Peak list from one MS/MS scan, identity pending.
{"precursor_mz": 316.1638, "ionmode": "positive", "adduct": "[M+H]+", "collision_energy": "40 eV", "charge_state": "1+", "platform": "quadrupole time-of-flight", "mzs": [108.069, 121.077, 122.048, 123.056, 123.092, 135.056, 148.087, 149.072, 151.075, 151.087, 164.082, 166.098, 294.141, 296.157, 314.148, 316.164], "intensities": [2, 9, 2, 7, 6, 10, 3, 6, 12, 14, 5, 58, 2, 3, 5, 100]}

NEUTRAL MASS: 315.1558
PRECURSOR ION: C15H21F3N3O+
FRAGMENTS: 166.098 C8H12N3O+; 164.082 C8H10N3O+; 151.087 C8H11N2O+; 151.075 C7H10F3+; 149.072 C8H9N2O+; 135.056 C7H7N2O+; 123.092 C7H11N2+; 123.056 C6H7N2O+
FORMULA: C15H20F3N3O
RDBE: 6
GROUPS: amide; aniline nitrogen; pyridine; trifluoromethyl
SMILES: CN(C)c1ccc(C(=O)NC2CCCCC2C(F)(F)F)cn1
